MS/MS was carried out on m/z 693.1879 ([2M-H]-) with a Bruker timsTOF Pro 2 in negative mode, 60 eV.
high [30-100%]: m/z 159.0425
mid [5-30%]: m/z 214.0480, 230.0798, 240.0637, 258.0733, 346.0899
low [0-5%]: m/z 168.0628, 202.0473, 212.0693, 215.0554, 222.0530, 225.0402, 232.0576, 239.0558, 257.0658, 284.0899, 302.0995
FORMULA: C15H16F3NO5
RDBE: 7
SMILES: O=C(O)CN(Cc1ccc(C(F)(F)F)cc1)C(=O)C1COCCO1
